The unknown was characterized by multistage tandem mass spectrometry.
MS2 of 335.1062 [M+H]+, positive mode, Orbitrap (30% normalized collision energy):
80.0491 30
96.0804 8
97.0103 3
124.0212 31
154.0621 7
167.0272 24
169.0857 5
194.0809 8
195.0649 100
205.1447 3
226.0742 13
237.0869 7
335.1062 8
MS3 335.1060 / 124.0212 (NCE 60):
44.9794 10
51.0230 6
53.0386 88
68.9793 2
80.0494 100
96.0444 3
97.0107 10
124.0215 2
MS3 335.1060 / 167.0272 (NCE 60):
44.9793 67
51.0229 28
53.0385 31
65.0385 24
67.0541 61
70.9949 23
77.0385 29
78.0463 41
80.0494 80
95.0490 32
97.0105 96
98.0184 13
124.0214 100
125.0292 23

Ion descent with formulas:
C16H19N2O4S+, minus C10H13NO4 gives C6H6NS+
C16H19N2O4S+, minus C9H12O3 gives C7H7N2OS+
Q: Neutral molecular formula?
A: C16H18N2O4S
Q: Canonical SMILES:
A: c1csc(C)c1C=NNC(=O)c1cc(OC)c(OC)c(OC)c1
